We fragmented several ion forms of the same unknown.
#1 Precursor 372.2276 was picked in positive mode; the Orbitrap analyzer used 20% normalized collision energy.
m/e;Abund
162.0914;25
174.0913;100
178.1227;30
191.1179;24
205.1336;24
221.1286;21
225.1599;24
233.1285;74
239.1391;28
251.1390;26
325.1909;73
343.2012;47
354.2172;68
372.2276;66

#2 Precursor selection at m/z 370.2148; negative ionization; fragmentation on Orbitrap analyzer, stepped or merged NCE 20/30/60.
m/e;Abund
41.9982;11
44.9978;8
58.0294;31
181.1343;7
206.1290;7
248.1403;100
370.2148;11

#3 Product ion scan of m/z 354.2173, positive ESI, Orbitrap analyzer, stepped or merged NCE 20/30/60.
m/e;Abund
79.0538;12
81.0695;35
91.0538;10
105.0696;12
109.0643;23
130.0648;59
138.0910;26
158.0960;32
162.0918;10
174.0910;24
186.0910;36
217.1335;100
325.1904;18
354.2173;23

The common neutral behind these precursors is 371.2203 from 372.2276 as [M+H]+; 371.2221 from 370.2148 as [M-H]-; 371.2206 from 354.2173 as [M+H-H2O]+.
What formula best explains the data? C21H29N3O3. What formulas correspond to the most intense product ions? from the [M+H-H2O]+ precursor, 217.1335 C13H17N2O+; 186.0910 C12H12NO+; 158.0960 C11H12N+; 138.0910 C8H12NO+; 130.0648 C9H8N+. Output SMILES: CC(=O)NCC12CC(C(=O)NCCc3ccccc3)(C1)C1(CCNCC1)O2.
